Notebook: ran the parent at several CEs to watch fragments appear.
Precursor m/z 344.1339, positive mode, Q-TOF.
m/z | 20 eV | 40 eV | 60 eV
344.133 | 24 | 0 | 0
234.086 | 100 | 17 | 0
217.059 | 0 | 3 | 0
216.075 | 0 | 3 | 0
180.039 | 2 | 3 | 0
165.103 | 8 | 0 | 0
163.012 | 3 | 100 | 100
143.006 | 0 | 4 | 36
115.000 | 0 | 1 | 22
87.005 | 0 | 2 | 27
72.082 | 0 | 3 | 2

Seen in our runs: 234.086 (C9H11F3N3O+) tops the low-energy scan, 163.012 (C5H2F3N2O+) tops the high-energy scan.
1. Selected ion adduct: [M+H]+
2. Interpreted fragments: 234.086 C9H11F3N3O+; 163.012 C5H2F3N2O+
3. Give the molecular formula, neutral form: C14H16F3N5O2
4. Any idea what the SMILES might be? CC(C)C(NC(=O)c1cc(C(F)(F)F)n[nH]1)c1nc(C2CC2)no1
